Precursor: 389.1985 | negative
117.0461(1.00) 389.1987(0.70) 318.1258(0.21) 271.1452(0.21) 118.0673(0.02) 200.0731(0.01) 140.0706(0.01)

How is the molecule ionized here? [M-H]-
So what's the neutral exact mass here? 390.2056
What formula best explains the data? C23H26N4O2
Best-matching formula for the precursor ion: C23H25N4O2-
Which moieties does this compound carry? amide, lactam, benzene ring, imidazole
Please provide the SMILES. CC(C)N1CC(C(=O)NCc2ccc(Cn3cnc4ccccc43)cc2)CC1=O
Which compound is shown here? N-({4-[(1H-1,3-benzodiazol-1-yl)methyl]phenyl}methyl)-5-oxo-1-(propan-2-yl)pyrrolidine-3-carboxamide
Instrument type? Bruker timsTOF Pro 2
Which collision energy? 20/40/60 eV combined
Collision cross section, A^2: 211.6
